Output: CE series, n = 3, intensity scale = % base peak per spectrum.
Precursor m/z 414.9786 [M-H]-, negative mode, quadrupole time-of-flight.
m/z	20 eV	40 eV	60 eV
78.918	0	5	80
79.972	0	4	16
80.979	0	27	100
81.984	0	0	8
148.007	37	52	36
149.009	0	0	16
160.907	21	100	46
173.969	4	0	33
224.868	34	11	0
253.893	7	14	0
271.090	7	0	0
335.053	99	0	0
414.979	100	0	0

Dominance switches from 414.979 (C15H16BrN2O3S2-) to 80.979 (C4HS-) across the collision energy range.
- Formula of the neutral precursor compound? C15H17BrN2O3S2
- Proposed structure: O=S(=O)(c1ccc(Br)s1)N(C)CC(=O)Nc1ccccc1CC
